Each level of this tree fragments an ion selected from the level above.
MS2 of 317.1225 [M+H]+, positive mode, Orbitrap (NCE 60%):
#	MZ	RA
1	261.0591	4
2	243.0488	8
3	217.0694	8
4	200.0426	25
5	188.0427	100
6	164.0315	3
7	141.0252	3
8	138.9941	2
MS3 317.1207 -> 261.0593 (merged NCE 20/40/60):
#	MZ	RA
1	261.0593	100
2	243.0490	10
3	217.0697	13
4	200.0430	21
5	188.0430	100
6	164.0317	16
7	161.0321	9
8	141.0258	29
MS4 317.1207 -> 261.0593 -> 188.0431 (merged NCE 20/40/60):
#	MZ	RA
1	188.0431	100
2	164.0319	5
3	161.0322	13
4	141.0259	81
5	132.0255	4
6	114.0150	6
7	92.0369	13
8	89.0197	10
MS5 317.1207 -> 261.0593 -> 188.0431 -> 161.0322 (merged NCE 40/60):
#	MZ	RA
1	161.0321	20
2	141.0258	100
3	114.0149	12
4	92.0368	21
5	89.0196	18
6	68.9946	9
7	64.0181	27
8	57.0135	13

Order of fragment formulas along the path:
C13H16F3N4O2+ -(C4H8)-> C9H8F3N4O2+ -(C2H3NO2)-> C7H5F3N3+ -(CHN)-> C6H4F3N2+
- MolecularFormula: C13H15F3N4O2
- Compound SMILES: CC(C)(C)OC(=O)NCc1nnc2cc(C(F)(F)F)ccn12
